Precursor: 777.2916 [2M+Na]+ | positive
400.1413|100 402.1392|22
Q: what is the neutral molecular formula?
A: C19H24ClN3O3
Q: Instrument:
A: Bruker timsTOF Pro 2
Q: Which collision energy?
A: 20/40/60 eV combined
Q: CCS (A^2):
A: 254.0
